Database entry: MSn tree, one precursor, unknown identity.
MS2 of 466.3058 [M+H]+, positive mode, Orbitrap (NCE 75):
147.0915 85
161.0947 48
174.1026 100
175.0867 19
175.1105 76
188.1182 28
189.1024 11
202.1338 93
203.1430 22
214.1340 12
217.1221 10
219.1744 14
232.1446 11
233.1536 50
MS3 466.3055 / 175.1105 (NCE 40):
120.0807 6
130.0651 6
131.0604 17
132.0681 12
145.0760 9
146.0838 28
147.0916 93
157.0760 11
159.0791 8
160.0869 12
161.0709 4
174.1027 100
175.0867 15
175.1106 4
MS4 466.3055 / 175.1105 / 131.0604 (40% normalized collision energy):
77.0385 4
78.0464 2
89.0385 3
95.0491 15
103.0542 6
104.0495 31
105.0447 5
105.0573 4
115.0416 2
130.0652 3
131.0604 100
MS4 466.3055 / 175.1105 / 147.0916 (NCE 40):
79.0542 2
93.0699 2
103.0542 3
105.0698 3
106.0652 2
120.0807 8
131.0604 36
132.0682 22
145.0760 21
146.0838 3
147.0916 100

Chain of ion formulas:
C28H40N3O3+, minus C18H27O3 gives C10H13N3+, minus C2H6N gives C8H7N2+
C28H40N3O3+, minus C18H27O3 gives C10H13N3+, minus CH2N gives C9H11N2+
formula	C28H39N3O3
smiles	Cc1cc2nc(NCCCO)n(CC(=O)c3cc(C(C)(C)C)c(O)c(C(C)(C)C)c3)c2cc1C
